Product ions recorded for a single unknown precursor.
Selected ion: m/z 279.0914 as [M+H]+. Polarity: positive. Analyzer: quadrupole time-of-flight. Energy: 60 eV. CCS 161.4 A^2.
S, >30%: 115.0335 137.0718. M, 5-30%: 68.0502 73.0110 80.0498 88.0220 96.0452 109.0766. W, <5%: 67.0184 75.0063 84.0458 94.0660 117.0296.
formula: C12H14N4O2S
groups: amide, thiazole, pyrimidine
smiles: Cc1csc(NC(=O)Cc2c(C)nc(C)[nH]c2=O)n1
